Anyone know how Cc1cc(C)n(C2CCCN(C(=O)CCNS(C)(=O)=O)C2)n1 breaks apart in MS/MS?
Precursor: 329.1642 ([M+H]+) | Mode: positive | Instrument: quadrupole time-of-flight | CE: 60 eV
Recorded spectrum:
- 84.081=100.0 <C5H10N+>
- 116.062=11.5
- 108.012=8.4 <C2H6NO2S+>
- 97.076=4.9 <C5H9N2+>
- 115.054=4.9
- 138.092=4.1 <C8H12NO+>
